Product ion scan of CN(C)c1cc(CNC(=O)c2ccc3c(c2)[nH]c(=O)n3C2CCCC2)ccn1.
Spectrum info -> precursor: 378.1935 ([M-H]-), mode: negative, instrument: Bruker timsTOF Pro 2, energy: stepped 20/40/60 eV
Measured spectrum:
Intense (over 30%)	310.1317, 378.1947
Moderate (5 to 30%)	132.0332, 133.0410, 294.0998, 309.1242
Faint (up to 5%)	173.1082, 350.1988
